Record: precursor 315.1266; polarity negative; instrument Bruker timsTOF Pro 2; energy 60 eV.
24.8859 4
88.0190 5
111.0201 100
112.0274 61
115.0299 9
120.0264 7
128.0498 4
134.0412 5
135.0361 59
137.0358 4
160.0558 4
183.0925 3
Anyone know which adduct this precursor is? [M-H]-
Formulas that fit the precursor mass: C16H17FN4O2 (+1.0 ppm), C9H17FN10S (-1.1 ppm), C9H22FN4O5P (+8.5 ppm); 47 CHNOPSFCl formulas within 10 ppm
Candidate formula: C16H17FN4O2
Precursor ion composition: C16H16FN4O2-
Key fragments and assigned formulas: 135.0361 C7H4FN2-; 120.0264 C7H3FN-; 115.0299 C7H3N2-; 112.0274 C4H4N2O2-; 111.0201 C4H3N2O2-
Groups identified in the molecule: imide; aniline nitrogen; nitrile; urea; benzene ring; piperidine; aryl fluoride
Assigned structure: CC1(C2CCN(c3cccc(F)c3C#N)CC2)NC(=O)NC1=O
